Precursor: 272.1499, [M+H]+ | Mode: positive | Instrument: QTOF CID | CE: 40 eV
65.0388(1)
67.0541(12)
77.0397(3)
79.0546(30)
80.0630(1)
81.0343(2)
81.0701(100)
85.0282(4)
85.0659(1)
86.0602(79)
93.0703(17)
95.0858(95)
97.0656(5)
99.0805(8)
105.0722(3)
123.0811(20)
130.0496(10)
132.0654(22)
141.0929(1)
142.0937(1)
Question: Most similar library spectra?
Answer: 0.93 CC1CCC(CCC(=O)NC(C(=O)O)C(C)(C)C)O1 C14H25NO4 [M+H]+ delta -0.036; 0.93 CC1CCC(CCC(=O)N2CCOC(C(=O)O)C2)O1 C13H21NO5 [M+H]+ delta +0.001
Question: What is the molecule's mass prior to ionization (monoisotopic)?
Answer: 271.1420
Question: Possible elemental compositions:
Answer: C14H25NS2 (-0.8 ppm), C13H21NO5 (+2.4 ppm), C14H17N5O (-2.5 ppm), C6H19ClFN9 (-3.6 ppm); 13 CHNOPSFCl formulas within 10 ppm
Question: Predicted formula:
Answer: C13H21NO5
Question: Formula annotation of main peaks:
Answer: 95.0858 C7H11+; 86.0602 C4H8NO+; 81.0701 C6H9+
Question: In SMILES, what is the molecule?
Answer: CC1CCC(CCC(=O)N2CCOCC2C(=O)O)O1
